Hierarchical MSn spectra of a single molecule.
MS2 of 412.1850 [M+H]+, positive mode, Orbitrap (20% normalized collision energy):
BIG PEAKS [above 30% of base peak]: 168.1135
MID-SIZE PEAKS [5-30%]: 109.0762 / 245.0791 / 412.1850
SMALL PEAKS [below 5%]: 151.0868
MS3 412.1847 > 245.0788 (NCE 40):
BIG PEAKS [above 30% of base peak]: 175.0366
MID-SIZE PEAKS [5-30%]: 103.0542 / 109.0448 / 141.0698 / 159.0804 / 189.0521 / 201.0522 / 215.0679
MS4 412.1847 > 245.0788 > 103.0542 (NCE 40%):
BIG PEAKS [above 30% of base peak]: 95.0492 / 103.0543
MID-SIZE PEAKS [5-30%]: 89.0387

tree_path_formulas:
C20H25F3N3O3+ -(C8H13N3O)-> C12H12F3O2+
Identify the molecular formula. C20H24F3N3O3. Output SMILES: Cc1c(CCC(=O)NC2(c3cccc(OC(F)(F)F)c3)CCOCC2)cnn1C.
